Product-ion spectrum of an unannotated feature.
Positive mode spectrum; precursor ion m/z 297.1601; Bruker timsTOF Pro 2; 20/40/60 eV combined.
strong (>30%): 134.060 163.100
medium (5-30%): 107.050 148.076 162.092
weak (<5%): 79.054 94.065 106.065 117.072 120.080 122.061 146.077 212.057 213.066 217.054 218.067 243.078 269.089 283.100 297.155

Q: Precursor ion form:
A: [M+H]+
Q: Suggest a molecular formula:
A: C18H20N2O2
Q: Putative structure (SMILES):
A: Cc1ccc2c(c1)OC(C)CN2Cc1ccc(C(N)=O)cc1
